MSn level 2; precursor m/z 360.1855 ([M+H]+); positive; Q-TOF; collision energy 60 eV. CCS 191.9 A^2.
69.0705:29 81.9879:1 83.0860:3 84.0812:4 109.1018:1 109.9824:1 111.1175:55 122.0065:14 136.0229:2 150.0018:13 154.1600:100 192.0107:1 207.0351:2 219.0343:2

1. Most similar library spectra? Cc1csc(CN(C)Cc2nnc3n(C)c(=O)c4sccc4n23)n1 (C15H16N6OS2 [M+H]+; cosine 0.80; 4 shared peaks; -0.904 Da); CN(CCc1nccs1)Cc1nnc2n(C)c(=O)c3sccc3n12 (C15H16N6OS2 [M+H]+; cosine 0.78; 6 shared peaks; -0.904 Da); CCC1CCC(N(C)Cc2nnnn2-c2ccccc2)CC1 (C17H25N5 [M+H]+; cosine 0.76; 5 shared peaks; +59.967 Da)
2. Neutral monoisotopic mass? 359.1780
3. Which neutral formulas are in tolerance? C18H25N5OS (+0.7 ppm), C13H28F2N3O4P (-0.9 ppm), C17H27ClFN3O2 (+1.8 ppm), C19H26N3O2P (+5.5 ppm), C11H30N5O4PS (+7.3 ppm); 47 CHNOPSFCl formulas within 10 ppm
4. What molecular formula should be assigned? C18H25N5OS
5. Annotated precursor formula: C18H26N5OS+
6. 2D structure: CN(Cc1nnc2n(C)c(=O)c3sccc3n12)C1CCC(C)(C)CC1
